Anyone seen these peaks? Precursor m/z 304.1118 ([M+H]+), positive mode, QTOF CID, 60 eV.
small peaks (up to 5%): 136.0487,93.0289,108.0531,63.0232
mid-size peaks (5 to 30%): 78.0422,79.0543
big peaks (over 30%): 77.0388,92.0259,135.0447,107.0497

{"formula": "C15H17N3O2S", "smiles": "COc1ccc(C(=O)N2CCN(c3nccs3)CC2)cc1"}
